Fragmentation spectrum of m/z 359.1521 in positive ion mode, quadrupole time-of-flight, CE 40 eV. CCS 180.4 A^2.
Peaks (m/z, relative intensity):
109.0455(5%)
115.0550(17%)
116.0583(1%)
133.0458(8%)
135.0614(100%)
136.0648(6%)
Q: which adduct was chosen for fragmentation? [M+H]+. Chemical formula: C18H19FN4O3. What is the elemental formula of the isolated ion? C18H20FN4O3+. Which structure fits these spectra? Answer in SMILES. C1(C(=O)N2CC3COCC3(c3nnc(N)o3)C2)(c2ccccc2F)CC1.
